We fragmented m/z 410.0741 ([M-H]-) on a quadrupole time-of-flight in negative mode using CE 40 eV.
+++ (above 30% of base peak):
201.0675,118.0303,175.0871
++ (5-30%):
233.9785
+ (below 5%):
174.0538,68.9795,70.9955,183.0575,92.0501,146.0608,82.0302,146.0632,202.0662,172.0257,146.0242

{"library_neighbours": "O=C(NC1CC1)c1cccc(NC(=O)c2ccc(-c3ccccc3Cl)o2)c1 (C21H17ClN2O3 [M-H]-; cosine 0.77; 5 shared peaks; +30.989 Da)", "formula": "C21H18ClN3O2S", "fragments": "233.9785 C11H5ClNOS-; 201.0675 C11H9N2O2-; 175.0871 C10H11N2O-; 118.0303 C7H4NO-", "smiles": "O=C(Cc1csc(-c2ccccc2Cl)n1)Nc1cccc(C(=O)NC2CC2)c1"}
